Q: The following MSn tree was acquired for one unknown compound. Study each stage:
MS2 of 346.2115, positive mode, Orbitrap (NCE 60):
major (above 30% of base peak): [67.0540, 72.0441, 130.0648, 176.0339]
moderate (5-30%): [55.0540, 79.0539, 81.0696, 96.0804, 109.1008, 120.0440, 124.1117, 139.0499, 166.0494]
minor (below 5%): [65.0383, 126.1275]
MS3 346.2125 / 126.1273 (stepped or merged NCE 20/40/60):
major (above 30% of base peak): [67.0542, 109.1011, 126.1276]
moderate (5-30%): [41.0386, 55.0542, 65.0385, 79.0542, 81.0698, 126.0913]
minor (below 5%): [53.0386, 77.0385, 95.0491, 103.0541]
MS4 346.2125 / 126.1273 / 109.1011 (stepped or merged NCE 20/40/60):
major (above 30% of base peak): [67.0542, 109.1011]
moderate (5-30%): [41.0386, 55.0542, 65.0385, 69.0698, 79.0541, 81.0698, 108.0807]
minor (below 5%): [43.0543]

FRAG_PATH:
C19H28N3O3+, minus C11H12N2O3 gives C8H16N+, minus H3N gives C8H13+
- Give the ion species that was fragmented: [M+H]+
- Molecular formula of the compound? C19H27N3O3
- Elucidated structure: COc1ccc(C(=O)N(C)C)cc1NC(=O)N1CCCC1C1CCC1
